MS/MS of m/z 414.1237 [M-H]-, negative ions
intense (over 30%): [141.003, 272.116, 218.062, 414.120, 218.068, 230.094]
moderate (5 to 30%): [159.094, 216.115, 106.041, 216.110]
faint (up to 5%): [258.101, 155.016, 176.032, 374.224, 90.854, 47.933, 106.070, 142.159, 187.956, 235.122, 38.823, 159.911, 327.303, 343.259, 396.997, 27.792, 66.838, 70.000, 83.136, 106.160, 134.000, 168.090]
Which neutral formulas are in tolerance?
C20H14FN9O (+1.1 ppm), C19H21N5O4S (-1.1 ppm), C15H21N5O9 (-7.1 ppm), C17H31Cl2NO4S (-9.9 ppm); 171 CHNOPSFCl formulas within 10 ppm
Molecular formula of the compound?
C19H21N5O4S
What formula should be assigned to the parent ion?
C19H20N5O4S-
Note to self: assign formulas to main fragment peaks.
272.116 C13H14N5O2-, 218.068 C9H8N5O2-, 141.003 C6H5O2S-
Functional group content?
amide, sulfone, benzene ring, pyrazole
Suggested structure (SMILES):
CCC(CS(=O)(=O)c1ccccc1)NC(=O)c1cnn(-c2ccc(=O)[nH]n2)c1C
MS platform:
Bruker timsTOF Pro 2
CE:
40 eV
CCS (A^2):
203.9
